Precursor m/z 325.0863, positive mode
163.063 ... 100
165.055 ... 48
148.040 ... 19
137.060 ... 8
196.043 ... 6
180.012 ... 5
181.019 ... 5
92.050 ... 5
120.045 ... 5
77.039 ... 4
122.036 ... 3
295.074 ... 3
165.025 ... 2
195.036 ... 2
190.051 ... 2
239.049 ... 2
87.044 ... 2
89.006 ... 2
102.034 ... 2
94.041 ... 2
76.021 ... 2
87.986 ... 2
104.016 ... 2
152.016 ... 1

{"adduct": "[M+H]+", "formula": "C14H16N2O5S", "fragments": "137.060 C8H9O2+, 122.036 C7H6O2+, 77.039 C6H5+", "diagnostic_ions": "77.039 = phenyl", "smiles": "COc1ccc(-c2nnc(SCC3COCO3)o2)cc1OC", "instrument": "Bruker timsTOF Pro 2", "collision_energy": "40 eV", "ccs": "176.4"}
